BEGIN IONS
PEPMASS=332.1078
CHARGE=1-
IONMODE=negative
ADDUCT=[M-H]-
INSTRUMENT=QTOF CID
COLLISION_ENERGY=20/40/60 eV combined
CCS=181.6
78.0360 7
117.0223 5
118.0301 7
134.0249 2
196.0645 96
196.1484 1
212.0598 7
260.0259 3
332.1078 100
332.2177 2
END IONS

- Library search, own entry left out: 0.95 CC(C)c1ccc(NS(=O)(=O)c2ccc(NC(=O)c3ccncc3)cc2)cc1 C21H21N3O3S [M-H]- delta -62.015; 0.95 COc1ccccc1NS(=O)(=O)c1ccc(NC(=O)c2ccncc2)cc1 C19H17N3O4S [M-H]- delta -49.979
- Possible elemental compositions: C16H19N3O3S (+1.1 ppm), C8H15F4N7O3 (-6.5 ppm), C11H25FNO5PS (-7.3 ppm), C14H18F3N3OS (+8.4 ppm); 65 CHNOPSFCl formulas within 10 ppm
- What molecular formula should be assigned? C16H19N3O3S
- Which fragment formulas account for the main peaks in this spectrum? 196.0645 C12H8N2O-; 118.0301 C7H4NO-; 78.0360 C5H4N-
- Canonical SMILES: CC(C)N(C)S(=O)(=O)c1ccc(NC(=O)c2ccncc2)cc1
- Name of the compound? N-{4-[methyl(propan-2-yl)sulfamoyl]phenyl}pyridine-4-carboxamide
